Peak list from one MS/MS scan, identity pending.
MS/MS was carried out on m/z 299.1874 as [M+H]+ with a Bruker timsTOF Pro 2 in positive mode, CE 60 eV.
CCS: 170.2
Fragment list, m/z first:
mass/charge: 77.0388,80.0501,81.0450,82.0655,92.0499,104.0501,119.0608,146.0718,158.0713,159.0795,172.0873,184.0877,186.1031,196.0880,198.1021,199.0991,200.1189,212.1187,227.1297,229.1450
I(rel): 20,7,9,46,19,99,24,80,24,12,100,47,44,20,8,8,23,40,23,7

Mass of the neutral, [M+H]+ basis: 299.1874 - 1.0073 = 298.1801 Da
There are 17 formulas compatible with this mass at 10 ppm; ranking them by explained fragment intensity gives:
C17H22N4O +2.6 ppm, 99%
C10H19FN10 +7.7 ppm, 80%
C9H26N6O3S +4.7 ppm, 52%
C14H23FN4O2 -1.3 ppm, 34%
On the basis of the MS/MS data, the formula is C17H22N4O (+2.6 ppm; 9 rings and double bonds).
Peak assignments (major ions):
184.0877 C11H10N3+, loss of C6H13NO
172.0873 C10H10N3+, loss of C7H13NO
146.0718 C8H8N3+, loss of C9H15NO
104.0501 C7H6N+, loss of C10H17N3O
82.0655 C5H8N+, loss of C12H15N3O
Matched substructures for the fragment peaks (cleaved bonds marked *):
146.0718 *c1nc(-c2ccccc2)n[nH]1
82.0655 *C1CCN(*)CC1
The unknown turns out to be 1-[4-(3-phenyl-1H-1,2,4-triazol-5-yl)piperidin-1-yl]butan-1-one; its formula is C17H22N4O and its SMILES is CCCC(=O)N1CCC(c2nc(-c3ccccc3)n[nH]2)CC1.
